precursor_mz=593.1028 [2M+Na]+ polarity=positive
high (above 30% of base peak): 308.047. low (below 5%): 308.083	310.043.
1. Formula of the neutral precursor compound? C13H13ClFNO3
2. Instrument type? Bruker timsTOF Pro 2
3. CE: 40 eV
4. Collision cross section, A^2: 217.2
